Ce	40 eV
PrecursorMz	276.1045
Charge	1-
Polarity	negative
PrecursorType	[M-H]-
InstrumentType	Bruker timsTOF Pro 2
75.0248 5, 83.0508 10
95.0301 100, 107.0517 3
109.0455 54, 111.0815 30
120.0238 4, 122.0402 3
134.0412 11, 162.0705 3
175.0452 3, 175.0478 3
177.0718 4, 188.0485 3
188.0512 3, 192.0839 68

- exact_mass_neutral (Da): 277.1114
- Formula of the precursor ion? C15H15FNO3-
- Identify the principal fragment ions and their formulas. 192.0839 C11H11FNO-; 134.0412 C8H5FN-; 109.0455 C7H6F-; 95.0301 C6H4F-; 83.0508 C5H7O-
- Label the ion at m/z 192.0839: C11H11FNO-
- Which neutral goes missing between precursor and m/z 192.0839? C4H4O2
- Composition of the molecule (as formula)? C15H16FNO3
- What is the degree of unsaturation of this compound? 8
- functional_groups: carboxylic acid, amide, benzene ring, aryl fluoride
- Resolved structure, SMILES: C(=O)(O)C1CC1C(=O)N(Cc1cccc(F)c1)C1CC1
